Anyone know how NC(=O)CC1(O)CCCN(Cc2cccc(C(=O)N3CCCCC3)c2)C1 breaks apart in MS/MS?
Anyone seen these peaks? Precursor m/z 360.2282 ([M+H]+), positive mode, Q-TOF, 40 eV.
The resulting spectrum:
- S (above 30% of base peak): 119.0495 [C8H7O+] 297.1972 [C19H25N2O+]
- M (5-30%): 91.0548 [C7H7+] 134.0605 [C8H8NO+] 202.1236 [C13H16NO+] 229.1343 [C14H17N2O+] 342.2192 [C20H28N3O2+]
- W (below 5%): 231.1502 [C14H19N2O+] 257.1290 [C15H17N2O2+] 299.2124 [C19H27N2O+] 325.1920 [C20H25N2O2+]
